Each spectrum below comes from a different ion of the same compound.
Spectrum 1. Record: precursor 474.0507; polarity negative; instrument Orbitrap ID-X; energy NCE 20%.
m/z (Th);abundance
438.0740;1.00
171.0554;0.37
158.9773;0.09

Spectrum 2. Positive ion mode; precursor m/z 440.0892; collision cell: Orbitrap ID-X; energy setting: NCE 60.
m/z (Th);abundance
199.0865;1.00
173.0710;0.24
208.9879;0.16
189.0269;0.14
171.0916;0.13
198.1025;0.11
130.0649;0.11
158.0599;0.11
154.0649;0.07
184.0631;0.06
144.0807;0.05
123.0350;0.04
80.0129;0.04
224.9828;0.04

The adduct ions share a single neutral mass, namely 439.0813 from 474.0507 as [M+Cl]-; 439.0819 from 440.0892 as [M+H]+.
Q: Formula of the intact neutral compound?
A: C19H16F3N3O4S
Q: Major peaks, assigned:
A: from the [M+Cl]- precursor, 438.0740 C19H15F3N3O4S-
Q: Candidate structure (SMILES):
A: O=c1ccc(-c2ccccc2)nn1CCNS(=O)(=O)c1ccc(OC(F)(F)F)cc1
